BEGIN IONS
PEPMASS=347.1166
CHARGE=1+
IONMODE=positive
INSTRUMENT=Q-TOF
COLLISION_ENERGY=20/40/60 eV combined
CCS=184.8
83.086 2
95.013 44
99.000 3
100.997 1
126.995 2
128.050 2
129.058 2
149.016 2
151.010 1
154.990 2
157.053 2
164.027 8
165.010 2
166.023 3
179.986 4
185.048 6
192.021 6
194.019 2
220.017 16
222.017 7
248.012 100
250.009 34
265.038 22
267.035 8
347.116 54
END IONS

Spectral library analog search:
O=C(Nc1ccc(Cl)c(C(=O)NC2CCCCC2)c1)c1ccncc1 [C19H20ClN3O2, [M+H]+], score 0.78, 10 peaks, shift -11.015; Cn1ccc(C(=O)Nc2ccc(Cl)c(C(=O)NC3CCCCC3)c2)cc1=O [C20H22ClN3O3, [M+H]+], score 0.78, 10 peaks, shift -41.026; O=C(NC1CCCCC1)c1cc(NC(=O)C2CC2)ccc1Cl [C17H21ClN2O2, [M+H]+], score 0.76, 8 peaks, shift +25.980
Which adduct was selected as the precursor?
[M+H]+
Neutral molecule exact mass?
346.1084
Which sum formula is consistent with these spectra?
C18H19ClN2O3
Identify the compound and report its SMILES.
O=C(Nc1ccc(Cl)c(C(=O)NC2CCCCC2)c1)c1ccco1
